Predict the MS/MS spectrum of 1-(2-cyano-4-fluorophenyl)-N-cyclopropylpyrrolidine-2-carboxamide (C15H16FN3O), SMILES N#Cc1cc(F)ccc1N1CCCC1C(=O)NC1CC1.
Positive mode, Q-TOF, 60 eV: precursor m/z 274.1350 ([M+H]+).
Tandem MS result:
| m/z | rel. int. | ion |
|---|---|---|
| 172.0561 | 39 | C11H7FN+ |
| 148.0324 | 32 |  |
| 147.0357 | 100 | C8H4FN2+ |
| 145.0450 | 7 | C10H6F+ |
| 134.0406 | 9 | C8H5FN+ |
| 122.0405 | 7 | C7H5FN+ |
| 120.0249 | 50 | C7H3FN+ |
| 100.0187 | 20 | C7H2N+ |
CCS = 163.0
